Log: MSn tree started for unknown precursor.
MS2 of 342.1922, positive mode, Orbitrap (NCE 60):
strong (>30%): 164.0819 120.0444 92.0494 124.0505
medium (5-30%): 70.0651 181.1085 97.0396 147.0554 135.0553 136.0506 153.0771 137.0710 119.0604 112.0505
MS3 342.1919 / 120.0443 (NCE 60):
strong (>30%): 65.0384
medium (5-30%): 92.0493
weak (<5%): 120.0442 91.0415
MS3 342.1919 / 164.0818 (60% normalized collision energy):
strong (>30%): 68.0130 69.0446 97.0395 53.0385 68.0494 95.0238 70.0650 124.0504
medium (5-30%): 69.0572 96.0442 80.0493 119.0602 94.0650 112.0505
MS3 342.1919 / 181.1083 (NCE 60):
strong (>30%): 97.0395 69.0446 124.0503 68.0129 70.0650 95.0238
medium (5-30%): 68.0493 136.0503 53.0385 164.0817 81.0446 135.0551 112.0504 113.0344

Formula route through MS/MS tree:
C18H24N5O2+, minus C11H18N4O gives C7H6NO+
C18H24N5O2+, minus C10H14N2O gives C8H10N3O+
C18H24N5O2+, minus C10H11NO gives C8H13N4O+
Q: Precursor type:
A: [M+H]+
Q: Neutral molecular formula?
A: C18H23N5O2
Q: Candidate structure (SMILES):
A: C1CN(c2nccnc2OCCC)CC1NC(=O)Cc1cccnc1
Q: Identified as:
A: N-[1-(3-PROPOXYPYRAZIN-2-YL)PYRROLIDIN-3-YL]-2-(PYRIDIN-3-YL)ACETAMIDE
